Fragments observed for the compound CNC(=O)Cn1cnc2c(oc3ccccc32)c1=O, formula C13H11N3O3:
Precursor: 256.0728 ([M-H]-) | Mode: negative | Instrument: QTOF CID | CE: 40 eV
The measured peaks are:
LARGE [30-100%]	185.0349 [C10H5N2O2-] 117.0339
MEDIUM [5-30%]	171.0564 [C10H7N2O-] 142.0279 199.0522 [C11H7N2O2-] 118.0287
SMALL [0-5%]	131.0360 199.0645
Ion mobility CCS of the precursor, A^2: 155.5
